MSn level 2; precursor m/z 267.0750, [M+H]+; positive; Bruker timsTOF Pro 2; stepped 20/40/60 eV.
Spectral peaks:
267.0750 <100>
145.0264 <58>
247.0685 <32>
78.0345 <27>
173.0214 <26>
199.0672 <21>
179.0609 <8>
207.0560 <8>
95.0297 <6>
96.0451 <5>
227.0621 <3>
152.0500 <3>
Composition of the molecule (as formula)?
C13H9F3N2O
Identify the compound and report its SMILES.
O=C(Nc1cccnc1)c1ccccc1C(F)(F)F
